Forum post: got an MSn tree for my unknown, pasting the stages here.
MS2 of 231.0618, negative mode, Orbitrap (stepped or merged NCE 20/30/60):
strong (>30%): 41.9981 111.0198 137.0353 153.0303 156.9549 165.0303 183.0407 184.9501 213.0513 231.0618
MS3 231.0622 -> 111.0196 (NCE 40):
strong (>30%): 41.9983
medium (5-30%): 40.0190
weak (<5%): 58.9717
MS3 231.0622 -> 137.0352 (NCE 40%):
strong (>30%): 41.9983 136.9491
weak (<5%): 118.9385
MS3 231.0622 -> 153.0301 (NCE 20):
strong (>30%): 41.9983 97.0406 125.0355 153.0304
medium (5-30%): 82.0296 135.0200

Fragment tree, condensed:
C8H11N2O6- -(C4H8O4)-> C4H3N2O2-
C8H11N2O6- -(C2H6O4)-> C6H5N2O2-
C8H11N2O6- -(C2H6O3)-> C6H5N2O3-
{"adduct": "[M-H]-", "formula": "C8H12N2O6", "class": "Organic acids and derivatives > Carboxylic acids and derivatives > Amino acids, peptides, and analogues", "smiles": "O=C1NC2C(O)C(O)C(O)C(CO)N2C1=O", "name": "kifunensine"}
